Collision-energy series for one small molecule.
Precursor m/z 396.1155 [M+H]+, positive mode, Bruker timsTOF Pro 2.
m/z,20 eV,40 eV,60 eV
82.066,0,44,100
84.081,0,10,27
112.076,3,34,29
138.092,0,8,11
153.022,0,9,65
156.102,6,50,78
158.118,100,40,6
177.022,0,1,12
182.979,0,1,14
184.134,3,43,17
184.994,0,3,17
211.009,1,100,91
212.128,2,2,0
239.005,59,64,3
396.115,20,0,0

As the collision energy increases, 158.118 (C8H16NO2+) gives way to 82.066 (C5H8N+) as the dominant ion.
Assigned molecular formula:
C18H22ClN3O3S
Please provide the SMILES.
CCOC(=O)C1CCN(C(=O)C(C)Sc2nc3ccc(Cl)cc3[nH]2)CC1
